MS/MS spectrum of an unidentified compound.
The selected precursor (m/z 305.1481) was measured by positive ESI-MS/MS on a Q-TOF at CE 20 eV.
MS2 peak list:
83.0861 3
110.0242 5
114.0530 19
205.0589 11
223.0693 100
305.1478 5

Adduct [M+H]+ -> M = 305.1481 - 1.0073 = 304.1408 Da
29 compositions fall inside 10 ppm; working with C14H19F3N2O2 (+3.2 ppm; RDBE 5).
Reading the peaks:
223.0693 C8H10F3N2O2+, loss of C6H10
205.0589 C8H8F3N2O+, loss of C6H12O
114.0530 C3H7F3N+, loss of C11H13NO2
110.0242 C5H4NO2+, loss of C9H16F3N
Suggested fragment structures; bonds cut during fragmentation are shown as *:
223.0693 *N(CCC(F)(F)F)C(=O)Cc1ccon1
114.0530 *N(*)CCC(F)(F)F
110.0242 *C(=O)Cc1ccon1
The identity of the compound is C(F)(F)(F)CCN(C(=O)Cc1ccon1)C1CCCCC1, formula C14H19F3N2O2.
Some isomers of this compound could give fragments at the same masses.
